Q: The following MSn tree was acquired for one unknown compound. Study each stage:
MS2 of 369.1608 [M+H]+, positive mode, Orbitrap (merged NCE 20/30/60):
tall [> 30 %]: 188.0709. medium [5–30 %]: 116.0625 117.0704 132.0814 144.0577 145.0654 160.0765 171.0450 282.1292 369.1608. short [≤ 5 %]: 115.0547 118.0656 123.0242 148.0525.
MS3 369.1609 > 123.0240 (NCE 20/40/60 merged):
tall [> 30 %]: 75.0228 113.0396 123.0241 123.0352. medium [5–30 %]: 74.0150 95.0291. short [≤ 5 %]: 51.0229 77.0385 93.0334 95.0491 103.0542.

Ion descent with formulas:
C21H22FN2O3+ -(C14H18N2O2)-> C7H4FO+
1. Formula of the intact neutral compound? C21H21FN2O3
2. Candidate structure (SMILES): O=C1CCCc2cc(C(=O)N3CCOC(c4ccc(F)cc4)C3)ccc2N1
3. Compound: 7-[2-(4-fluorophenyl)morpholine-4-carbonyl]-2,3,4,5-tetrahydro-1H-1-benzazepin-2-one
